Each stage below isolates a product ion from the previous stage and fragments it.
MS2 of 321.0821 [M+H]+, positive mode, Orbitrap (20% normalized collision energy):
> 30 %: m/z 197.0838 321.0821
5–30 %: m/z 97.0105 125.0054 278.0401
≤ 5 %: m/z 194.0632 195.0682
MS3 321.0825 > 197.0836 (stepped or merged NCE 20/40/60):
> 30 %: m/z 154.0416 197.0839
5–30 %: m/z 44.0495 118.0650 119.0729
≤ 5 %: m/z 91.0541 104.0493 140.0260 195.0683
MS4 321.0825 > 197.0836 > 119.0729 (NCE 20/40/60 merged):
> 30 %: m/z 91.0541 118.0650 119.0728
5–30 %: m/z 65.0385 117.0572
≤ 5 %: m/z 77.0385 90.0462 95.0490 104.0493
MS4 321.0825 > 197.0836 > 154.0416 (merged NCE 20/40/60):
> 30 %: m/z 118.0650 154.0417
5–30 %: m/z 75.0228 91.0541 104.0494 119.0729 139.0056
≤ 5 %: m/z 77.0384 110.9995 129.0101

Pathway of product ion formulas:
C16H18ClN2OS+ -(C6H4OS)-> C10H14ClN2+ -(C2H5ClN)-> C8H9N+
C16H18ClN2OS+ -(C6H4OS)-> C10H14ClN2+ -(C2H5N)-> C8H9ClN+
Composition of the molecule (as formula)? C16H17ClN2OS
Tentative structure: O=C(Cc1cccs1)N1CCN(c2cccc(Cl)c2)CC1
